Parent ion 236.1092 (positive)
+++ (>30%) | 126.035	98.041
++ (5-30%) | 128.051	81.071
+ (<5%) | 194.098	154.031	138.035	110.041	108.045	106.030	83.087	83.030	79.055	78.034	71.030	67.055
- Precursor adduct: [M+H-H2O]+
- Which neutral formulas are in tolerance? C8H20ClN5S (-1.2 ppm), C13H16FNO3 (+4.2 ppm), C8H17ClFN5O (+7.6 ppm), C7H17FN5O2P (+8.3 ppm); 14 CHNOPSFCl formulas within 10 ppm
- Which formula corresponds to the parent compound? C13H16FNO3
- In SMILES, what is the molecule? O=C(CC1(O)CCCC1)Nc1c(O)cccc1F
- MS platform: Bruker timsTOF Pro 2
- CE: 40 eV
- Collision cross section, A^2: 150.9
